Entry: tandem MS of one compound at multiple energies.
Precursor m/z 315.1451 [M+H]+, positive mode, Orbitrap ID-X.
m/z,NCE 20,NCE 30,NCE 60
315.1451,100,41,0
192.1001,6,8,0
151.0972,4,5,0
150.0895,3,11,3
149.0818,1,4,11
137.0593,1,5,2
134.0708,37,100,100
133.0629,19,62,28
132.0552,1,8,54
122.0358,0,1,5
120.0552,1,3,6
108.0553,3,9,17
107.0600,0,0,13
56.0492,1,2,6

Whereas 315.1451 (C16H19N4O3+) is the most intense fragment under gentle conditions, 134.0708 (C7H8N3+) prevails under harsh ones.
{"fragments": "150.0895 C7H10N4+; 149.0818 C7H9N4+; 134.0708 C7H8N3+; 133.0629 C7H7N3+; 132.0552 C7H6N3+; 108.0553 C5H6N3+; 107.0600 C6H7N2+", "formula": "C16H18N4O3", "smiles": "COc1ccccc1OCC(=O)NC1CN(c2cnccn2)C1", "name": "2-(2-methoxyphenoxy)-N-[1-(pyrazin-2-yl)azetidin-3-yl]acetamide"}
